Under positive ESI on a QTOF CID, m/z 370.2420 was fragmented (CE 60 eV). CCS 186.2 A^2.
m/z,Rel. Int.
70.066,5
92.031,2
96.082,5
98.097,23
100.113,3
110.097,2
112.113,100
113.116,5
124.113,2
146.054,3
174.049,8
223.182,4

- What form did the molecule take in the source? [M+H]+
- Give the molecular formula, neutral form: C18H29F2N5O
- Connectivity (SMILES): CC1CCN(CC2CCCN(C(=O)Nc3cnn(CC(F)F)c3)C2)CC1
